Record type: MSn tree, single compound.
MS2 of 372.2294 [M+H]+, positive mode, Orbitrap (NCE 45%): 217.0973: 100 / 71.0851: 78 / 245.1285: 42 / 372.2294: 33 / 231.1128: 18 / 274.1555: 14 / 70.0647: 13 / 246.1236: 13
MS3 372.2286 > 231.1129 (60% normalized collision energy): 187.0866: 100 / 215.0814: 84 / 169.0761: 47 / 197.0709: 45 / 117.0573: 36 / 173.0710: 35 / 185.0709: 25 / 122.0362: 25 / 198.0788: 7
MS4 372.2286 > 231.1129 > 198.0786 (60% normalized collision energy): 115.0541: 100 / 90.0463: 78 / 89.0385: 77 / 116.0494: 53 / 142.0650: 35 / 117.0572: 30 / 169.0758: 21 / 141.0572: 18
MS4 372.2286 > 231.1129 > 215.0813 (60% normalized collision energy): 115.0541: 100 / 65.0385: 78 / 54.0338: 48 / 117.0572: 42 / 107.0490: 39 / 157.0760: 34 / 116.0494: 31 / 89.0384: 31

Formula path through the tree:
C21H30N3O3+ -(C8H15NO)-> C13H15N2O2+ -(CH5O)-> C12H10N2O+
C21H30N3O3+ -(C8H15NO)-> C13H15N2O2+ -(CH4)-> C12H11N2O2+
Elemental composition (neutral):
C21H29N3O3
Write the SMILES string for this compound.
CCC(CC)C(=O)N1CCCn2nc(-c3ccc(OC)c(OC)c3)cc2C1
Compound:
1-[2-(3,4-DIMETHOXYPHENYL)-4H,5H,6H,7H,8H-PYRAZOLO[1,5-A][1,4]DIAZEPIN-5-YL]-2-ETHYLBUTAN-1-ONE
